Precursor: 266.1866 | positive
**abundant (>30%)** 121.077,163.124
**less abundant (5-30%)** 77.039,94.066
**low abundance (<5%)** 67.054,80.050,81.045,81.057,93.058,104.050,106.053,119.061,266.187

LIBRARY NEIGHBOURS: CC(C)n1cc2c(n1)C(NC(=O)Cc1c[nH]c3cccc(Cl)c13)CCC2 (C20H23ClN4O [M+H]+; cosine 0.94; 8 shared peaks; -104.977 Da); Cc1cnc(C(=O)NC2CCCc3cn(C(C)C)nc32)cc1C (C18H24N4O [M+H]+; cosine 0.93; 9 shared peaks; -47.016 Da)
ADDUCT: [M+H]+
NEUTRAL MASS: 265.1790
CANDIDATE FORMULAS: C14H23N3O2 (+1.1 ppm), C7H23N9S (-1.5 ppm), C12H28NO3P (-5.1 ppm), C7H20FN9O (+6.9 ppm); 7 CHNOPSFCl formulas within 10 ppm
FORMULA: C14H23N3O2
PRECURSOR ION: C14H24N3O2+
FRAGMENTS: 163.124 C10H15N2+, 121.077 C7H9N2+, 94.066 C6H8N+, 81.045 C4H5N2+, 80.050 C5H6N+
GROUPS: amide, pyrazole
SMILES: CCOCC(=O)NC1CCCc2cn(C(C)C)nc21
INSTRUMENT: Bruker timsTOF Pro 2
COLLISION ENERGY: stepped 20/40/60 eV
CCS: 164.0
